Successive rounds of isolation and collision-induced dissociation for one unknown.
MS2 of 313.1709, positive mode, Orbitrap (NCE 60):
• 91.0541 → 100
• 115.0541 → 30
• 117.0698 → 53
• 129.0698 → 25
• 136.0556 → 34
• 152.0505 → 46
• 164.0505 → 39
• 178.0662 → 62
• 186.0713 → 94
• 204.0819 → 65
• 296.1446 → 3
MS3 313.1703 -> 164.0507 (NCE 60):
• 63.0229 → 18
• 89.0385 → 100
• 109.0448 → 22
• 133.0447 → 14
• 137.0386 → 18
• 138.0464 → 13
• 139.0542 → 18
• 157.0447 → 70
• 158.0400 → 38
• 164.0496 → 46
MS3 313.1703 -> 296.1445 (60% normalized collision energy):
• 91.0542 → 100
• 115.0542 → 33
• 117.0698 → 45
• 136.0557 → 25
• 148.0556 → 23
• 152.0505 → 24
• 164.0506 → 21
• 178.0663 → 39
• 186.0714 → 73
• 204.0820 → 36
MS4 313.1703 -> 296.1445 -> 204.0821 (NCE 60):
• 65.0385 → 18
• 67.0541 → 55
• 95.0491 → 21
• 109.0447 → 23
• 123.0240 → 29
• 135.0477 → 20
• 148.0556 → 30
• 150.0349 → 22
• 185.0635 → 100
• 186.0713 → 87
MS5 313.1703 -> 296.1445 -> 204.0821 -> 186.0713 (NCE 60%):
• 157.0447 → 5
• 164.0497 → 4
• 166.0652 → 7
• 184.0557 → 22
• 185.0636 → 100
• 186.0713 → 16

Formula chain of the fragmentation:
C19H22FN2O+ -(C10H15N)-> C9H7FNO+
C19H22FN2O+ -(H3N)-> C19H19FNO+ -(C7H8)-> C12H11FNO+ -(H2O)-> C12H9FN+
Adduct	[M+H]+
Formula	C19H21FN2O
Smiles	NC(=O)c1c(F)cccc1N1CCC(Cc2ccccc2)CC1
